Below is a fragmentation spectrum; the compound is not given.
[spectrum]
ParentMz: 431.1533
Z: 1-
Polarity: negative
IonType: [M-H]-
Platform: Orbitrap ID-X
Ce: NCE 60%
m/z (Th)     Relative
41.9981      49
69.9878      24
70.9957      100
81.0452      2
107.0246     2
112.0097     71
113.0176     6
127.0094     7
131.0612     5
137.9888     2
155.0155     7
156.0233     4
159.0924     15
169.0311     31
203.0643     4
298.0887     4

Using [M-H]-, the arithmetic 431.1533 + 1.0073 gives 432.1606 Da for M.
Taking C24H24N4O2S from the 102 candidates at 5 ppm (-3.3 ppm error, RDBE 15).
Interpreting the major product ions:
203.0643 C11H11N2S-, loss of C13H12N2O2
169.0311 C6H7N3OS-, loss of C18H16NO
159.0924 C10H11N2-, loss of C14H12N2O2S
113.0176 C4H5N2S-, loss of C20H18N2O2
112.0097 C4H4N2S-, loss of C20H19N2O2
41.9981 CNO-, loss of C23H23N3OS; cyanate
Suggested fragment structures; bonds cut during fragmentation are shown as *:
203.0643 *c1sc(N(*)Cc2ccccc2)nc1C
159.0924 *NCCc1c[nH]c2ccccc12
Class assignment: Organoheterocyclic compounds > Indoles and derivatives > Indoles
The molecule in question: 2-[acetyl(benzyl)amino]-N-[2-(1H-indol-3-yl)ethyl]-4-methyl-1,3-thiazole-5-carboxamide (C24H24N4O2S), SMILES CC(=O)N(Cc1ccccc1)c1nc(C)c(C(=O)NCCc2c[nH]c3ccccc23)s1.
